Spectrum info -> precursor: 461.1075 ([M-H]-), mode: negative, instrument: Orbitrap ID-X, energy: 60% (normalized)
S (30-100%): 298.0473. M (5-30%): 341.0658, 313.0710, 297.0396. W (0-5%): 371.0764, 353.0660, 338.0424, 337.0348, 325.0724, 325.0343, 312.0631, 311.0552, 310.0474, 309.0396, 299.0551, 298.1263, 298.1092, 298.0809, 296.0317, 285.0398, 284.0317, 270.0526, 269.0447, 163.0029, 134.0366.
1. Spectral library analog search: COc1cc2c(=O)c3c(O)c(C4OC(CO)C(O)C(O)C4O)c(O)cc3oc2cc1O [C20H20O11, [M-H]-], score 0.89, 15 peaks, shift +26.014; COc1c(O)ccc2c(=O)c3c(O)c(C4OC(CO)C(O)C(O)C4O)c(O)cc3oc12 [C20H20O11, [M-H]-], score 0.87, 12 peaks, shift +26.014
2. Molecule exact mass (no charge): 462.1162
3. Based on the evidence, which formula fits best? C22H22O11
4. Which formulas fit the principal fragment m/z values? 341.0658 C18H13O7-, 313.0710 C17H13O6-, 309.0396 C17H9O6-, 298.0473 C16H10O6-, 297.0396 C16H9O6-
5. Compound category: Phenylpropanoids and polyketides > Flavonoids
6. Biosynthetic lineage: Shikimates and Phenylpropanoids; Flavonoids
7. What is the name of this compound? Isoscoparin
8. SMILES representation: COc1cc(-c2cc(=O)c3c(O)c(C4OC(CO)C(O)C(O)C4O)c(O)cc3o2)ccc1O
